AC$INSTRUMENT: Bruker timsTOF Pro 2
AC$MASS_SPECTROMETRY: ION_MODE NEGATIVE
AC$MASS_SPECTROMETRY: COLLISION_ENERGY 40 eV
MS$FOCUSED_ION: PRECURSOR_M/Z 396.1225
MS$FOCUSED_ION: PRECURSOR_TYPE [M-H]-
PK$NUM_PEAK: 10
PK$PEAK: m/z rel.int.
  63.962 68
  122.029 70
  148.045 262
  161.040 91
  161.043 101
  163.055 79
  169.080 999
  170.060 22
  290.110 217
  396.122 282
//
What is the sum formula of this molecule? C18H24FN3O2S2. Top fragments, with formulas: 169.080 C8H13N2S-, 148.045 C5H10NO2S-, 122.029 C3H8NO2S-, 63.962 O2S-. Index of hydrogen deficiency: 8. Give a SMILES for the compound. CCCS(=O)(=O)NC1CCN(Cc2csc(-c3ccc(F)cc3)n2)CC1.
